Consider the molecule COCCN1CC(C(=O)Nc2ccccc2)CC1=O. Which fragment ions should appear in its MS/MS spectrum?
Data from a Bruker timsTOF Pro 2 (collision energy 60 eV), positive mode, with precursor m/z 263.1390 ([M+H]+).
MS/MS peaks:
+++, above 30% of base peak: 77.039 [C6H5+]	82.066 [C5H8N+]	92.050 [C6H6N+]	106.066 [C7H8N+]	110.060 [C6H8NO+]. ++, 5-30%: 79.054 [C6H7+]	115.055	117.058 [C8H7N+].
